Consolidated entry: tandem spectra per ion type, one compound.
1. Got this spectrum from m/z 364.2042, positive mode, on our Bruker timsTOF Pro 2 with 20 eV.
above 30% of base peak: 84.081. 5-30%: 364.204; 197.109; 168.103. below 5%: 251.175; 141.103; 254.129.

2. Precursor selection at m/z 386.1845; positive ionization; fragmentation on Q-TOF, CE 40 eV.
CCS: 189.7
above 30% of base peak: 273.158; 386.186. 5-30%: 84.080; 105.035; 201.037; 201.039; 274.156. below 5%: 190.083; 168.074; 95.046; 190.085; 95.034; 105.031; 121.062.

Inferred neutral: 363.1969 from 364.2042 as [M+H]+, 363.1953 from 386.1845 as [M+Na]+
Formula	C19H26FN3O3
Fragments	from the [M+Na]+ precursor, 273.158 C14H22N2NaO2+; 201.039 C9H8NNaO3+; 190.083 C9H13NNaO2+; 84.080 C5H10N+
Smiles	O=C(CC1CCCC1)NCC(=O)N1CCCC(Oc2ncccc2F)C1
